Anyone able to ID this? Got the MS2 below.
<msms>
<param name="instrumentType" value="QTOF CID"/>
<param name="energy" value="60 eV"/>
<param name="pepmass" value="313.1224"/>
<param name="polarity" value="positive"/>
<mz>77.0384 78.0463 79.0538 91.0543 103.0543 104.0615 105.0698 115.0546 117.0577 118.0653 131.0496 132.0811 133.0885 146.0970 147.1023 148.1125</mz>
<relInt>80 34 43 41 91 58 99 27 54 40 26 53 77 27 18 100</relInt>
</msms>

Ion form [M+H]+; neutral M computed as 313.1224 - 1.0073 = 312.1151.
Of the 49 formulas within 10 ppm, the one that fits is C14H20N2O4S (+2.4 ppm, RDBE 6).
Fragments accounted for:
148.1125 C10H14N+, loss of C4H7NO4S
133.0885 C9H11N+, loss of C5H10NO4S
132.0811 C9H10N+, loss of C5H11NO4S
117.0577 C8H7N+, loss of C6H14NO4S
105.0698 C8H9+, loss of C6H12N2O4S
104.0615 C8H8+, loss of C6H13N2O4S
103.0543 C8H7+, loss of C6H14N2O4S
79.0538 C6H7+, loss of C8H14N2O4S
77.0384 C6H5+, loss of C8H16N2O4S; phenyl
Which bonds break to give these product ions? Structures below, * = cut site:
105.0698 *c1ccc(C(*)C)cc1
104.0615 *c1ccc(C(*)C)cc1
103.0543 *c1ccc(C(*)C)cc1
79.0538 *c1ccc(*)cc1
We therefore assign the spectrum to CC(C(=O)N1CC(O)C1)c1ccc(S(=O)(=O)N(C)C)cc1, a compound of formula C14H20N2O4S.
